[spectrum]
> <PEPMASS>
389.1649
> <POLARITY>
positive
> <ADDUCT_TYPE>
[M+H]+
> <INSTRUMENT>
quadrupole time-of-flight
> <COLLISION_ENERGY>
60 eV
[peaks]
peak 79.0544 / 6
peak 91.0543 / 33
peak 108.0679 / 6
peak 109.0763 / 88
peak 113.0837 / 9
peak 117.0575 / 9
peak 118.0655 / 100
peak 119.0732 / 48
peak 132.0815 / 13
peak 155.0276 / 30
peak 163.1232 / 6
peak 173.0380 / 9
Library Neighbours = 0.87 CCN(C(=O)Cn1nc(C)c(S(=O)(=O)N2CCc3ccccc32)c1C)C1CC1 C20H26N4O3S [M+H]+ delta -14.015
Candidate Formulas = C19H24N4O3S (+1.8 ppm), C15H29FO8S (+2.3 ppm), C12H18F6N8 (+4.5 ppm), C11H22F6N4O4 (+8.0 ppm); 112 CHNOPSFCl formulas within 10 ppm
Formula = C19H24N4O3S
Fragments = 155.0276 C6H7N2OS+, 119.0732 C8H9N+, 118.0655 C8H8N+, 109.0763 C6H9N2+, 91.0543 C7H7+
Diagnostic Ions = 91.0543 = benzyl/tropylium
Groups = amide, aniline nitrogen, sulfonamide, benzene ring, pyrazole
Smiles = Cc1nn(CC(=O)NCC2CC2)c(C)c1S(=O)(=O)N1CCc2ccccc21
